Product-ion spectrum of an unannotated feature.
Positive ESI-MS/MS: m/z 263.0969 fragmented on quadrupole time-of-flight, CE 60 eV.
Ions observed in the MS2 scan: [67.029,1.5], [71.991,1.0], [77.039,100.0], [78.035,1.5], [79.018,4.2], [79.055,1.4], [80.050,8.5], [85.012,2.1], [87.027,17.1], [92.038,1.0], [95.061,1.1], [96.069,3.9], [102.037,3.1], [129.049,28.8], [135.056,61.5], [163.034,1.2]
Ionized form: [M+H]+. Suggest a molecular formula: C12H14N4OS. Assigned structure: c1(C)nc(NC(=O)c2cc(C3CC3)[nH]n2)sc1C. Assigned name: 5-cyclopropyl-N-(4,5-dimethyl-1,3-thiazol-2-yl)-1H-pyrazole-3-carboxamide.
